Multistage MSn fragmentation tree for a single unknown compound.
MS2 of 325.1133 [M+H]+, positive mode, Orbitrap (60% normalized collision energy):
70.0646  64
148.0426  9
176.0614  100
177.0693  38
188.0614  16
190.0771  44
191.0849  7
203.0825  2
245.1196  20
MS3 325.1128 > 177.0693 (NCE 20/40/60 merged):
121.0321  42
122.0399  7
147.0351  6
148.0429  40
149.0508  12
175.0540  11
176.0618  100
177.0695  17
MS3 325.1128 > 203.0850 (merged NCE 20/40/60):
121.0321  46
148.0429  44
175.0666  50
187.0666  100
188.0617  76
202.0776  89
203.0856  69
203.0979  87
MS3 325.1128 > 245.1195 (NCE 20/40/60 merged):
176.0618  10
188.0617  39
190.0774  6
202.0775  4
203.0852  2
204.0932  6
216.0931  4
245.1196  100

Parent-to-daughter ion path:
C14H18FN4O2S+ -(C8H5FN2)-> C6H13N2O2S+
C14H18FN4O2S+ -(CH4O2S)-> C13H14FN4+
{"formula": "C14H17FN4O2S", "smiles": "CN(C1CCN(c2ncnc3ccc(F)cc23)C1)S(C)(=O)=O"}
